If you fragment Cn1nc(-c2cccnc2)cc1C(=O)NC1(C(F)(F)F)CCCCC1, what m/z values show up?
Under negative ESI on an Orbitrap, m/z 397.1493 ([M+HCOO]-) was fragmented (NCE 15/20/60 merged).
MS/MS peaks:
strong (>30%): 54.0344 351.1437 [C17H18F3N4O-]
medium (5-30%): 68.9952 [CF3-] 103.0297 158.0719 [C9H8N3-]
weak (<5%): 44.9977
